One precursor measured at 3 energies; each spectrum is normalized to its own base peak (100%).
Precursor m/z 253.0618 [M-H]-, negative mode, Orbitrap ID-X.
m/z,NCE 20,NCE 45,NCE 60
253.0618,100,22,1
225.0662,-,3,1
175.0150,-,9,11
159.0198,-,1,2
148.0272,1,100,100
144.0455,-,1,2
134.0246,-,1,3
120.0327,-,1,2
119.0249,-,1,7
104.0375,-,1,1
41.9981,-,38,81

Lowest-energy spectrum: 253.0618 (C14H9N2O3-) on top. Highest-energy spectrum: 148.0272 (C7H4N2O2-) on top.
Assigned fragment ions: 175.0150 C8H3N2O3-, 148.0272 C7H4N2O2-, 41.9981 CNO-
Elemental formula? C14H10N2O3
Give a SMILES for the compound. O=C(Nc1ccc2oc(=O)[nH]c2c1)c1ccccc1
